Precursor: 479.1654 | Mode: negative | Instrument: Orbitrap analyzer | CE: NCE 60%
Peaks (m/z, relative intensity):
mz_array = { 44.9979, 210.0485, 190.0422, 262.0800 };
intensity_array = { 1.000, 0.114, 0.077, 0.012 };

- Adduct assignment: [M+HCOO]-
- Neutral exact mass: 434.1676
- Formula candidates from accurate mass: C22H27FN2O4S (-0.8 ppm), C23H28F2N2S2 (+2.3 ppm), C22H30ClF3OS (+3.2 ppm), C19H34ClF3OS2 (-4.5 ppm); 98 CHNOPSFCl formulas within 5 ppm
- Top-ranked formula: C22H27FN2O4S
- Structure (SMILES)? CCN(C)C(=O)c1cccc(S(=O)(=O)N2CCC(O)(Cc3ccccc3F)CC2)c1
